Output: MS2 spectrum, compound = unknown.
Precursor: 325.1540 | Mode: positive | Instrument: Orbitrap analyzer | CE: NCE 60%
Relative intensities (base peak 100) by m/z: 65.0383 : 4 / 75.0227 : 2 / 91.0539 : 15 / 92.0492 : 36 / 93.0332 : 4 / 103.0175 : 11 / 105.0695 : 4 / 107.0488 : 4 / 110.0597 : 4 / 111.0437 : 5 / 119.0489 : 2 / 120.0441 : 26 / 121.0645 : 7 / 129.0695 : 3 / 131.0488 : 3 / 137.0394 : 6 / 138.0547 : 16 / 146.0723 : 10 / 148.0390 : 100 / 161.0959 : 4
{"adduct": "[M+H]+", "formula": "C19H20N2O3", "groups": "amide, methoxy, benzene ring, pyrrolidine", "smiles": "c1cc(C(N)=O)cc(C(=O)N2CCCC2c2ccccc2OC)c1"}
